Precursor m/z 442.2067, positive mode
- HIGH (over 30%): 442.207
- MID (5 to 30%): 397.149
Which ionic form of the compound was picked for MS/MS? [M+H]+. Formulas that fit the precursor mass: C23H28FN5OS (-1.0 ppm), C17H36ClN5O2S2 (-1.1 ppm), C16H28N9O4P (-1.7 ppm), C14H27F3N9O2P (+3.8 ppm), C22H27N5O5 (-4.1 ppm); 66 CHNOPSFCl formulas within 5 ppm. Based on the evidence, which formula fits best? C23H28FN5OS. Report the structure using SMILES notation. CN(C)CCCNC(=O)C1CCN(c2nc3ccc(-c4ccccc4F)nc3s2)CC1. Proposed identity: N-[3-(DIMETHYLAMINO)PROPYL]-1-[5-(2-FLUOROPHENYL)-[1,3]THIAZOLO[5,4-B]PYRIDIN-2-YL]PIPERIDINE-4-CARBOXAMIDE. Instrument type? Orbitrap ID-X. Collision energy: 20% (normalized).
